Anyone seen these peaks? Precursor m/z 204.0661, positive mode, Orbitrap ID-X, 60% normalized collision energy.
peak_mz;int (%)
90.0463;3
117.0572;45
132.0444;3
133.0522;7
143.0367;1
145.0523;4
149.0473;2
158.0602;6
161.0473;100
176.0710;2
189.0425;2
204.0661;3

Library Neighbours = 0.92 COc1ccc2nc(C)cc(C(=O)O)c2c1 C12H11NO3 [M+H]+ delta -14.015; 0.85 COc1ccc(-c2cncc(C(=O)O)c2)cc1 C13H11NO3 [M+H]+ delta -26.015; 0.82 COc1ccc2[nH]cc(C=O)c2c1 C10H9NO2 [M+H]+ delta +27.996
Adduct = [M+H]+
Formula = C11H9NO3
Class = Quinolines and derivatives / Quinoline carboxylic acids
Smiles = COc1ccc2nccc(C(=O)O)c2c1
Name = Quininic acid
